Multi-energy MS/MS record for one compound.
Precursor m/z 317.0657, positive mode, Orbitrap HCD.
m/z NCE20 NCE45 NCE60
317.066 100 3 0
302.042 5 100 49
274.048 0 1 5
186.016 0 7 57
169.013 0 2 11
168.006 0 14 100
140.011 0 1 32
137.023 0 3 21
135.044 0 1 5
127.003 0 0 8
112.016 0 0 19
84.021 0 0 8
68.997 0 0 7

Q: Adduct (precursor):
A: [M+H]+
Q: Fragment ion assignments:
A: 302.042 C15H10O7+
Q: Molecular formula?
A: C16H12O7
Q: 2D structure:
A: COc1c(O)cc2oc(-c3ccc(O)c(O)c3)cc(=O)c2c1O
Q: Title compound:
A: 6-Methoxyluteolin
Q: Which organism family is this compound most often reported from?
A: Asteraceae
